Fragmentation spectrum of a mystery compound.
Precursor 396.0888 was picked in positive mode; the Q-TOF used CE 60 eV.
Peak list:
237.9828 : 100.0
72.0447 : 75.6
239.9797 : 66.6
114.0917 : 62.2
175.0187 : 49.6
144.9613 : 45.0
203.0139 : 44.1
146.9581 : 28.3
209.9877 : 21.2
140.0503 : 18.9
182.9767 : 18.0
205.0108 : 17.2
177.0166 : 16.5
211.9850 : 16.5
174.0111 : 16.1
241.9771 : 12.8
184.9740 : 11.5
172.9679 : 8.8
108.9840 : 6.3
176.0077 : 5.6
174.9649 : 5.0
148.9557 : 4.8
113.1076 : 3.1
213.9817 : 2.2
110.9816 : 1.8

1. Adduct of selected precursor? [M+H]+
2. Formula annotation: C18H19Cl2N3O3
3. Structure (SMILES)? CN(C)C(=O)CCCNC(=O)c1cccc(Oc2ccc(Cl)c(Cl)c2)n1
